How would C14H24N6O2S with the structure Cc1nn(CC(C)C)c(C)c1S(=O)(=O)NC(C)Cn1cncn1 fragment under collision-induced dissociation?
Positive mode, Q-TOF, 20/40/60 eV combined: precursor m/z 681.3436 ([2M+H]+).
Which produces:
215.0851 51 C9H15N2O2S+
217.0841 2
272.1423 6 C12H22N3O2S+
341.1757 100 C14H25N6O2S+
Ion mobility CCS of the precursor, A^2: 259.2
